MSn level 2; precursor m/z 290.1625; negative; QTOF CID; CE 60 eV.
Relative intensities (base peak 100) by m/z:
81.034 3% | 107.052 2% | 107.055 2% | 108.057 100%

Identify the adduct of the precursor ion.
[M-H]-
Formula:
C14H21N5O2
Structure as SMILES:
CC1CC(=O)NC(C(=O)NCCn2cnnc2C2CC2)C1
